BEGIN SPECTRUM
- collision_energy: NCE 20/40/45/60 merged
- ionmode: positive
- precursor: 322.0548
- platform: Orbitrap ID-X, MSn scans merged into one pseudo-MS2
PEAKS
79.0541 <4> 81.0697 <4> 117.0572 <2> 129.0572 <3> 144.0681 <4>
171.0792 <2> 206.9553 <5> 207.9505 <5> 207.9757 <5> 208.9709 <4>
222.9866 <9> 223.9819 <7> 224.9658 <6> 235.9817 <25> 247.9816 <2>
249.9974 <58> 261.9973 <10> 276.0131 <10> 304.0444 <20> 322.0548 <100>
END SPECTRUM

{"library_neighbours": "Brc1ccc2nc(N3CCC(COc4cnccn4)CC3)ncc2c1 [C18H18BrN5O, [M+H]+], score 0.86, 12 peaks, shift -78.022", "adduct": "[M+H]+", "formula": "C14H16BrN3O", "precursor_ion": "C14H17BrN3O+", "fragments": "304.0444 C14H15BrN3+, 276.0131 C12H11BrN3+, 261.9973 C11H9BrN3+, 249.9974 C10H9BrN3+, 235.9817 C9H7BrN3+", "neutral_losses": "H2O (water) to 304.0444", "groups": "alcohol; benzene ring; piperidine; pyrimidine; aryl bromide", "smiles": "OCC1CCCN(c2ncc3cc(Br)ccc3n2)C1"}
